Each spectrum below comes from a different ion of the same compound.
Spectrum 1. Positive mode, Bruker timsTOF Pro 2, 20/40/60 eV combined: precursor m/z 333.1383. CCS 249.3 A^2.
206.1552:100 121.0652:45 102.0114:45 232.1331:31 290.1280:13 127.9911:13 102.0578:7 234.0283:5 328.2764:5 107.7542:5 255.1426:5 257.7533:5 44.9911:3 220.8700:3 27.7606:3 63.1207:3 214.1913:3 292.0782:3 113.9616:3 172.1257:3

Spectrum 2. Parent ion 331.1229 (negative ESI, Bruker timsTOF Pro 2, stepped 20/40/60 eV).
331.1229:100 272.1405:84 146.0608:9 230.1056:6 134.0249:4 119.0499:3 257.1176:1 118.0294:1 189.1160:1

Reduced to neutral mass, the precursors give 332.1310 from 333.1383 as [M+H]+; 332.1302 from 331.1229 as [M-H]-.
formula: C16H20N4O2S
fragments: from the [M-H]- precursor, 230.1056 C13H14N2O2-; 146.0608 C9H8NO-; 119.0499 C8H7O-
smiles: COc1ccc(C2CCCCCN2C(=O)Nc2nncs2)cc1
name: 2-(4-methoxyphenyl)-N-(1,3,4-thiadiazol-2-yl)azepane-1-carboxamide
